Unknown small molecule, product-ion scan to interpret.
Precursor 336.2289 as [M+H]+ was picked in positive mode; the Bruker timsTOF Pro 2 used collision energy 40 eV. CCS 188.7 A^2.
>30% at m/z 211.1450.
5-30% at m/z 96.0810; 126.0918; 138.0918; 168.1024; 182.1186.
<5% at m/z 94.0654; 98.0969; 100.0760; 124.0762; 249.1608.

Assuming [M+H]+, what neutral mass results? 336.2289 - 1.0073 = 335.2216 Da.
At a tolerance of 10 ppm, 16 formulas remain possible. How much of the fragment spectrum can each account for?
C18H29N3O3 +2.2 ppm, 100%
C12H30N7O2P +5.3 ppm, 100%
C11H26FN9O2 +6.8 ppm, 100%
Result: C18H29N3O3 (+2.2 ppm, RDBE 6). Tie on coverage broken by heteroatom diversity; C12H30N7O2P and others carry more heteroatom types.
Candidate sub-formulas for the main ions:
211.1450 C11H19N2O2+, loss of C7H11NO
182.1186 C10H16NO2+, loss of C8H14N2O
138.0918 C8H12NO+, loss of C10H18N2O2
126.0918 C7H12NO+, loss of C11H18N2O2
96.0810 C6H10N+, loss of C12H20N2O3
Likely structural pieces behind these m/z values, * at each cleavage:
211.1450 *CN1CCC(C(=O)N2CCOCC2)CC1
182.1186 *CCC(CC*)C(=O)N1CCOCC1
138.0918 *Cc1ncc(C(C)(C)C)o1
126.0918 *c1ncc(C(C)(C)C)o1
These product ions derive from CC(C)(C)c1cnc(CN2CCC(C(=O)N3CCOCC3)CC2)o1, molecular formula C18H29N3O3.
